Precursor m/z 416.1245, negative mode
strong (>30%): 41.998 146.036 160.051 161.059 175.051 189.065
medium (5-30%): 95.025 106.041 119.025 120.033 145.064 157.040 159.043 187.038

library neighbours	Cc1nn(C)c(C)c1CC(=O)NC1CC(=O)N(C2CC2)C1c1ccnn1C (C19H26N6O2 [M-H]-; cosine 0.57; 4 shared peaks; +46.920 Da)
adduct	[M+Cl]-
neutral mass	381.1549
candidate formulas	C18H19N7O3 (+0.4 ppm), C16H21F2N7S (+1.0 ppm), C12H25Cl2N9O (-2.1 ppm), C17H29ClFNO3S (+2.7 ppm), C17H23N3O7 (+3.9 ppm); 40 CHNOPSFCl formulas within 5 ppm
formula	C18H19N7O3
smiles	COc1ccc(NC(=O)NCc2cccc(C(N)=O)c2)cc1-n1nnnc1C
instrument	Orbitrap ID-X
collision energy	NCE 60
